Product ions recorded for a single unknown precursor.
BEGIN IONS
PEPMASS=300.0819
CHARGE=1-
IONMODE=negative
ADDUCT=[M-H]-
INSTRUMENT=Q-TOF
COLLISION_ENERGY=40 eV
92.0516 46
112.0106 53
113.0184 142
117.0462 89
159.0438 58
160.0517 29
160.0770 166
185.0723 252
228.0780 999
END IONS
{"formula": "C15H15N3O2S", "name": "4-cyclopropaneamido-N-(5-methyl-1,3-thiazol-2-yl)benzamide", "smiles": "Cc1cnc(NC(=O)c2ccc(NC(=O)C3CC3)cc2)s1"}
